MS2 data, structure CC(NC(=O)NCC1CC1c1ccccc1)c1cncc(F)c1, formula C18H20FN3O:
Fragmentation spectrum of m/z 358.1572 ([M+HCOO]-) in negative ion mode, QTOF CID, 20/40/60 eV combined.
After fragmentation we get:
```
96.025, 0.24 = C5H3FN-
139.068, 0.05 = C7H8FN2-
150.024, 0.03 = C7H3FN2O-
165.047, 0.10 = C8H6FN2O-
172.077, 0.04 = C11H10NO-
312.152, 1.00 = C18H19FN3O-
```
Collision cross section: 187.8
